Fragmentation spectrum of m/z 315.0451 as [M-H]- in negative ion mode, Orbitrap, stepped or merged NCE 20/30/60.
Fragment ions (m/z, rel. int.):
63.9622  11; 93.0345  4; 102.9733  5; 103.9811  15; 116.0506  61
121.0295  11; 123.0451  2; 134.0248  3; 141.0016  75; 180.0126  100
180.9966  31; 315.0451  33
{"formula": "C15H12N2O4S", "name": "2-[(phenylsulfonyl)methyl]-1,3,4-benzoxadiazepin-5-ol", "smiles": "O=C1NN=C(CS(=O)(=O)c2ccccc2)Oc2ccccc21"}
